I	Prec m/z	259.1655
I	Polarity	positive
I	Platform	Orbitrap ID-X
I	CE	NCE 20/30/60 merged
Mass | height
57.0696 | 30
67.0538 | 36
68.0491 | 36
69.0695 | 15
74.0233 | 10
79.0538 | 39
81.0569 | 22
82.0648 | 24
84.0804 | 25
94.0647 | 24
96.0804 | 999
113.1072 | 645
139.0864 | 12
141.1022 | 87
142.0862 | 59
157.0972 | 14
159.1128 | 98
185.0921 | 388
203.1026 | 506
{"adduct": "[M+H]+", "neutral_losses": "C4H8 (butene) to 203.1026; C5H8O2 (C5H8O2 (Boc group as isobutene + CO2)) to 159.1128", "diagnostic_ions": "84.0804 = tetrahydropyridinium (piperidine type), 57.0696 = butyl cation", "formula": "C12H22N2O4", "rdbe": "3", "smiles": "CC(C)(C)OC(=O)N1CCC(C(N)C(=O)O)CC1"}
